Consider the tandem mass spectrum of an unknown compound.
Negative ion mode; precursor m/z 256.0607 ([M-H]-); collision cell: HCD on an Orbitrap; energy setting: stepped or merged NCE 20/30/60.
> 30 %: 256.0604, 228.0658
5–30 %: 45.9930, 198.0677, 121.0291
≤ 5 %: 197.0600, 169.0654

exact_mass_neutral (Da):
257.0688
Ion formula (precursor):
C14H10NO4-
List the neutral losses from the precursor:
CO (carbon monoxide) to 228.0658
Molecular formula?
C14H11NO4
Index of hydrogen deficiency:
10
Key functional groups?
aldehyde, phenol, nitro, benzene ring
Suggested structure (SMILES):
O=Cc1cc(Cc2ccccc2)cc([N+](=O)[O-])c1O
